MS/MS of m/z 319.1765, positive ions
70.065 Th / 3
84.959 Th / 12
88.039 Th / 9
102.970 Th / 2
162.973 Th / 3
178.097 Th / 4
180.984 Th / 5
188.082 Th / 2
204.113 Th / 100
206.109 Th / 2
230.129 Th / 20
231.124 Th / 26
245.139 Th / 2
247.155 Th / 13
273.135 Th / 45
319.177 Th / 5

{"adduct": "[M+H]+", "candidate_formulas": "C16H22N4O3 (+0.1 ppm), C14H24F2N4S (+0.8 ppm), C11H25F3N4OS (-2.8 ppm); 14 CHNOPSFCl formulas within 5 ppm", "formula": "C16H22N4O3", "precursor_ion": "C16H23N4O3+", "fragments": "273.135 C14H17N4O2+, 231.124 C12H15N4O+, 204.113 C11H14N3O+", "neutral_losses": "C2H6O (ethanol) to 273.135", "smiles": "CCOC(=O)N1CCN(c2ncc3c(n2)CC(C)CC3=O)CC1", "instrument": "Orbitrap ID-X", "collision_energy": "45% (normalized)"}
